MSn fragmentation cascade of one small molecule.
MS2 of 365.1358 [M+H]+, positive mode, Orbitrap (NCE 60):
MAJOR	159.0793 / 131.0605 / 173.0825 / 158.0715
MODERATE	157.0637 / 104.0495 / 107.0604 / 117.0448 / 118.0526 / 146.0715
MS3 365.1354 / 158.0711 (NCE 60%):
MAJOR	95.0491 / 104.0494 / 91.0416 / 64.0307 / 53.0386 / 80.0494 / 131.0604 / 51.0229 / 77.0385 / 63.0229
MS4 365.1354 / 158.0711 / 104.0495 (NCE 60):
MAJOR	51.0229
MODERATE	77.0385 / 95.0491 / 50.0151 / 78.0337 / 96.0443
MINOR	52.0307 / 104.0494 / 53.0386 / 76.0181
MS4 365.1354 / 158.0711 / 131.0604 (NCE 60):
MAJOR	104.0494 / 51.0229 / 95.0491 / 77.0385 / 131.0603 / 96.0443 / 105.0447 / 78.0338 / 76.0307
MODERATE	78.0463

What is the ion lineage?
C18H17N6O3+, minus C9H9N3O3 gives C9H8N3+, minus C2H2N2 gives C7H6N+
C18H17N6O3+, minus C9H9N3O3 gives C9H8N3+, minus CHN gives C8H7N2+
Q: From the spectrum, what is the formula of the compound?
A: C18H16N6O3
Q: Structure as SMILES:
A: O=C(CCc1nc(-c2ccco2)no1)NCc1ccnc(-n2ccnc2)c1
